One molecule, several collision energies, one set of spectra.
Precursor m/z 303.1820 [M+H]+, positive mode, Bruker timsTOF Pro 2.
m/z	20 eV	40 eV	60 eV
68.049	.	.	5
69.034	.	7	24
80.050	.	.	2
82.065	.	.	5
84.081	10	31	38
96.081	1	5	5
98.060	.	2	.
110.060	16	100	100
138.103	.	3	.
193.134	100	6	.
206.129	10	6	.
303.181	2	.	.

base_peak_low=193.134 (C11H17N2O+); base_peak_high=110.060 (C6H8NO+)
1. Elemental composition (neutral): C16H22N4O2
2. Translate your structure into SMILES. Cc1nc(CN2CCCCC2c2noc(C3CC3)n2)oc1C
